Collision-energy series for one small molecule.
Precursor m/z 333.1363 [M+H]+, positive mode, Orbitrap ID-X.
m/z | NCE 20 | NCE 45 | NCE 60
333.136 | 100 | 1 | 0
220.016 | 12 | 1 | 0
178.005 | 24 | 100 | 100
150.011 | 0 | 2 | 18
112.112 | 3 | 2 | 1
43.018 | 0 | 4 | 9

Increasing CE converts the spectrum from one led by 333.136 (C18H22ClN2O2+) to one led by 178.005 (C9H5ClNO+).
FRAGMENTS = 220.016 C11H7ClNO2+, 178.005 C9H5ClNO+, 150.011 C8H5ClN+
FORMULA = C18H21ClN2O2
SMILES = Cc1onc(-c2ccccc2Cl)c1C(=O)N1CC(C)CC(C)C1
NAME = 1-{[3-(2-chlorophenyl)-5-methyl-4-isoxazolyl]carbonyl}-3,5-dimethylpiperidine
